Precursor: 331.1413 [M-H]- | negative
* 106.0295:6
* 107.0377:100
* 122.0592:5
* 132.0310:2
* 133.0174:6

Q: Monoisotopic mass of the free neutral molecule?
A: 332.1485
Q: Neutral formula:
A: C16H20N4O4
Q: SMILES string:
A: COc1cc(CC(=O)NC2COCC2Oc2cnn(C)c2)ccn1
Q: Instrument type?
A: Bruker timsTOF Pro 2
Q: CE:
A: 60 eV
Q: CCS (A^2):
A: 186.4
